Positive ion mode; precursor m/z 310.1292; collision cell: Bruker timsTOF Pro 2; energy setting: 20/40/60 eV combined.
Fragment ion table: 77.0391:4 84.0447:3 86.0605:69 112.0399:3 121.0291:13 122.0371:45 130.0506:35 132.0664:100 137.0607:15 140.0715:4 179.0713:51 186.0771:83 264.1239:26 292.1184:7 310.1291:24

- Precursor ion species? [M+H]+
- Neutral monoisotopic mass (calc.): 309.1212
- Molecular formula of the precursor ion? C15H20NO6+
- For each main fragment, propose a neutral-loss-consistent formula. 186.0771 C8H12NO4+, 179.0713 C10H11O3+, 132.0664 C5H10NO3+, 122.0371 C7H6O2+, 86.0605 C4H8NO+
- Assignment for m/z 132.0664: C5H10NO3+
- Which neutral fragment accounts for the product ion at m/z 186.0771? C7H8O2
- What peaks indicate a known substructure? 77.0391 = phenyl
- Elemental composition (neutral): C15H19NO6
- How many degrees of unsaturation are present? 7
- Predicted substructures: carboxylic acid, amide, methoxy, benzene ring, morpholine
- Annotated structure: COc1ccccc1OCCC(=O)N1CCOCC1C(=O)O
- Can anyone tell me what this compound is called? 4-[3-(2-methoxyphenoxy)propanoyl]morpholine-3-carboxylic acid
